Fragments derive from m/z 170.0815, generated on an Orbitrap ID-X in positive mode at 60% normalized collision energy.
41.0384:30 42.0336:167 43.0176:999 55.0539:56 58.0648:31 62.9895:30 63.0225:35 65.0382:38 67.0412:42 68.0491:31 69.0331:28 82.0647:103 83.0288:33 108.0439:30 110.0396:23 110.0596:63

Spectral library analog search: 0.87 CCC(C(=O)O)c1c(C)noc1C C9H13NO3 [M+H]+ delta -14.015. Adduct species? [M+H]+. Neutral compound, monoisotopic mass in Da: 169.0739. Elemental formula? C8H11NO3. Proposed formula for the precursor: C8H12NO3+. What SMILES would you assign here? Cc1noc(C)c1C(C)C(=O)O.
